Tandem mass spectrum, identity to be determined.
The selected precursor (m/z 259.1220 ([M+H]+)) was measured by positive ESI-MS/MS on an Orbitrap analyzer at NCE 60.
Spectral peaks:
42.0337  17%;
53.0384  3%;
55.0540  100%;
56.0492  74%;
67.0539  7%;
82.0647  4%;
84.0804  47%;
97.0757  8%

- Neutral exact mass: 258.1150
- State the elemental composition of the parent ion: C10H19N4O2S+
- Assign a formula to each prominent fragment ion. 84.0804 C5H10N+, 56.0492 C3H6N+, 55.0540 C4H7+
- m/z 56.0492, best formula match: C3H6N+
- Which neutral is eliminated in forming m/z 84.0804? C5H9N3O2S
- Which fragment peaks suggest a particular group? 84.0804 = tetrahydropyridinium (piperidine type)
- State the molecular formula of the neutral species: C10H18N4O2S
- What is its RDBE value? 4
- Functional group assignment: secondary amine, sulfonamide, piperidine, pyrazole
- Best-matching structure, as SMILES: Cc1c(S(=O)(=O)NC2CCNCC2)cnn1C
